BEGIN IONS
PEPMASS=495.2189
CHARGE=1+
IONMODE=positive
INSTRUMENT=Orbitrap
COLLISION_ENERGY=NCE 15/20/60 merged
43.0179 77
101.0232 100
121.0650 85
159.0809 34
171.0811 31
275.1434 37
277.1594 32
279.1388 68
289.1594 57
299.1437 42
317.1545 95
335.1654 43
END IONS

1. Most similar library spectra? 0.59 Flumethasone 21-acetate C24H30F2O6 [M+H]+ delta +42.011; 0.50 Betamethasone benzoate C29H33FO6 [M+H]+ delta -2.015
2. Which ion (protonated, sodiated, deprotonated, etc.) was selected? [M+H]+
3. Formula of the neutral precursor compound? C26H32F2O7
4. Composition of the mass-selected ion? C26H33F2O7+
5. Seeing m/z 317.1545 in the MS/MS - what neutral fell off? C7H11FO4
6. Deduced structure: CC(=O)OCC(=O)C1(OC(C)=O)C(C)CC2C3CC(F)C4=CC(=O)C=CC4(C)C3(F)C(O)CC21C
7. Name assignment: Diflorasone diacetate
